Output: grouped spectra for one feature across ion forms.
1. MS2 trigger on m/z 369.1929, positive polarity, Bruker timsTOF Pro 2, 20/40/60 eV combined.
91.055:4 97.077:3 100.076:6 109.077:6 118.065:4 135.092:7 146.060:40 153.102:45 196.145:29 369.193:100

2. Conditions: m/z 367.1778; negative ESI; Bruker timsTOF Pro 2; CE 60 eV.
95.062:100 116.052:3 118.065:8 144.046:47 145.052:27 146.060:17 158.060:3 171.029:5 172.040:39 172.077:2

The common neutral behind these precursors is 368.1856 from 369.1929 as [M+H]+; 368.1851 from 367.1778 as [M-H]-.
FORMULA: C20H24N4O3
FRAGMENTS: from the [M+H]+ precursor, 196.145 C10H18N3O+, 153.102 C8H13N2O+, 146.060 C9H8NO+, 135.092 C8H11N2+, 109.077 C6H9N2+
NAME: 6-(2-{2-[(3,5-dimethyl-1H-pyrazol-1-yl)methyl]morpholin-4-yl}-2-oxoethyl)-2,3-dihydro-1H-indol-2-one
SMILES: Cc1cc(C)n(CC2CN(C(=O)Cc3ccc4c(c3)NC(=O)C4)CCO2)n1
